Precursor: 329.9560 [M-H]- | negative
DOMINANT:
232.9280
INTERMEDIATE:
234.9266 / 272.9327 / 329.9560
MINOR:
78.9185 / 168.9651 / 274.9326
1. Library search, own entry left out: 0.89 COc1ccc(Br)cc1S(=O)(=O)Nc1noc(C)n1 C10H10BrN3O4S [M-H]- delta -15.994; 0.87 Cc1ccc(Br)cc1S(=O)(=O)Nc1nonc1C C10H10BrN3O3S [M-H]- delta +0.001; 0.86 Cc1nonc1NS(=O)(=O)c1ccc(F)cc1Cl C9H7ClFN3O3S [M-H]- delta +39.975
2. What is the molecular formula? C10H10BrN3O3S
3. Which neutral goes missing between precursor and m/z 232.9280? C3H3N3O
4. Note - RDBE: 7
5. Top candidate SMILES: Cc1nc(NS(=O)(=O)c2cc(Br)ccc2C)no1
6. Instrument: Bruker timsTOF Pro 2
7. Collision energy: 20 eV
8. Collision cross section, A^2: 160.8
